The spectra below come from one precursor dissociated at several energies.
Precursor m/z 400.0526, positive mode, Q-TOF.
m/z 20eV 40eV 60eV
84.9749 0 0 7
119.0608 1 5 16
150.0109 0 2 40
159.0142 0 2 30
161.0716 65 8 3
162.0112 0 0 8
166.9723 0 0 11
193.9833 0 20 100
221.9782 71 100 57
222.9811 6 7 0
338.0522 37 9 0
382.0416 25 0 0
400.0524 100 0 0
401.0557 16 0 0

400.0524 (C19H15ClN3O3S+) rules the low-energy spectrum, and 193.9833 (C9H5ClNS+) rules the high-energy one.
- Give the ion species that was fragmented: [M+H]+
- Give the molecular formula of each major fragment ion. 382.0416 C19H13ClN3O2S+; 338.0522 C18H13ClN3S+; 221.9782 C10H5ClNOS+; 193.9833 C9H5ClNS+; 161.0716 C9H9N2O+; 159.0142 C9H5NS+; 119.0608 C7H7N2+
- Best-fit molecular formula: C19H14ClN3O3S
- Annotated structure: O=C(Nc1ccccc1N1CCOC1=O)c1csc(-c2cccc(Cl)c2)n1
